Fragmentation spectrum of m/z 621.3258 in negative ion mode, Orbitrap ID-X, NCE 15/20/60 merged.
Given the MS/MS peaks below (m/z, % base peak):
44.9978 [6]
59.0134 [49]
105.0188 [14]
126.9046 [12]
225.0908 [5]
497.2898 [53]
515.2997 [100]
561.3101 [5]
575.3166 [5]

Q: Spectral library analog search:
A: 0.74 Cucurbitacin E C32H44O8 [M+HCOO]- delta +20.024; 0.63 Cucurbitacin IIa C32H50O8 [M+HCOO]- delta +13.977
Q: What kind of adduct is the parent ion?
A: [M+HCOO]-
Q: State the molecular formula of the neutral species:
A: C32H48O9
Q: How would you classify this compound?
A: Steroid lactones
Q: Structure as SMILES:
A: COC1CC(OC2CCC3(C)C(CCC4C3CCC3(C)C(C5=CC(=O)OC5)C(OC(C)=O)CC43O)C2)OC(C)C1O
Q: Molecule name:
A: Oleandrin
Q: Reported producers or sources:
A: Nerium oleander, Plumeria obtusa
